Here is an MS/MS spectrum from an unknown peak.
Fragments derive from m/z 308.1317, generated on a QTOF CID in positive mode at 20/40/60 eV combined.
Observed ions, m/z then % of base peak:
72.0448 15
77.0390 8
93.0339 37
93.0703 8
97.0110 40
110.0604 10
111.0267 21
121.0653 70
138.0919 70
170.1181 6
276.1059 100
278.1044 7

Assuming [M+H]+, what neutral mass results? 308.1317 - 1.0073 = 307.1244 Da.
32 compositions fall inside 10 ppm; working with C16H21NO3S (+0.7 ppm; RDBE 7).
Main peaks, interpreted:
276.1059 C15H18NO2S+, loss of methanol (CH4O)
138.0919 C8H12NO+, loss of C8H10O2S
121.0653 C8H9O+, loss of C8H13NO2S
111.0267 C6H7S+, loss of C10H15NO3
97.0110 C5H5S+, loss of C11H17NO3
93.0339 C6H5O+, loss of C10H17NO2S
72.0448 C3H6NO+, loss of C13H16O2S
Taken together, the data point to COC(=O)C1C2CCC(C2)C1NC(=O)CCc1ccsc1 (C16H21NO3S).
